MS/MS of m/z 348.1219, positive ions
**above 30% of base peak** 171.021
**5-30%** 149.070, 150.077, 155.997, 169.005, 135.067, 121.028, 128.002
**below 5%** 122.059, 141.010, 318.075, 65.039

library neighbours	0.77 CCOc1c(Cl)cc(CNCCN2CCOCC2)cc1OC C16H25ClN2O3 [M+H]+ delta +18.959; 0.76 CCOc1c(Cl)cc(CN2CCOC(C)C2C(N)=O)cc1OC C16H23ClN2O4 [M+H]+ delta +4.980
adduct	[M+H]+
neutral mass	347.1149
candidate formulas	C16H18ClN5O2 (-0.8 ppm), C8H20Cl2FN9O (-1.6 ppm), C10H18F4N5O2P (+3.5 ppm), C12H19FN5O4P (-3.6 ppm), C19H16F3NO2 (+3.8 ppm); 39 CHNOPSFCl formulas within 5 ppm
formula	C16H18ClN5O2
smiles	CCOc1c(Cl)cc(CNc2ccc3nc(C)nn3n2)cc1OC
name	N-[(3-chloro-4-ethoxy-5-methoxyphenyl)methyl]-2-methyl-[1,2,4]triazolo[1,5-b]pyridazin-6-amine
instrument	Orbitrap ID-X
collision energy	NCE 60%
